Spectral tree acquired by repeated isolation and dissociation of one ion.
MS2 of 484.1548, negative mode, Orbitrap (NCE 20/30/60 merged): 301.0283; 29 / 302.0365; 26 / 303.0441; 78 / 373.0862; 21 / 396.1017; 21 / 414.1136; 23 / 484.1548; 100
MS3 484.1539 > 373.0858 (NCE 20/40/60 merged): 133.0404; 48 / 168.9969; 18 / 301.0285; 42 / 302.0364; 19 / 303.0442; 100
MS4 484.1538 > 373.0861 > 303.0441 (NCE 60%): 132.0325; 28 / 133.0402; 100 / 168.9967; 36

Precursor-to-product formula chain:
C24H24ClFN5O3- -(C3H10FNO2)-> C21H14ClN4O-
Adduct: [M-H]-
Formula: C24H25ClFN5O3
Smiles: CN(C)CC=CC(=O)Nc1cc2c(Nc3ccc(F)c(Cl)c3)ncnc2cc1OC1CCOC1
Name: Afatinib
